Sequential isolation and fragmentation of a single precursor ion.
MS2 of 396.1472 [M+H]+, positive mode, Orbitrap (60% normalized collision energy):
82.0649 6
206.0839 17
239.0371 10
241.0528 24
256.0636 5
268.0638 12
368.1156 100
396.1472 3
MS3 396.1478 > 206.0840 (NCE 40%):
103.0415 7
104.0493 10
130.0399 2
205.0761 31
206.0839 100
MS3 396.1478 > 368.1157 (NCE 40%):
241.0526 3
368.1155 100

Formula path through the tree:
C22H23ClN3O2+ -(C8H13ClNO2)-> C14H10N2+
C22H23ClN3O2+ -(C2H4)-> C20H19ClN3O2+
Q: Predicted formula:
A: C22H22ClN3O2
Q: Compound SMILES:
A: c12ccccc1nc(-c1ccc(Cl)cc1)nc2N1CCC(C(=O)OCC)CC1
Q: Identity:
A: ethyl 1-[2-(4-chlorophenyl)quinazolin-4-yl]piperidine-4-carboxylate
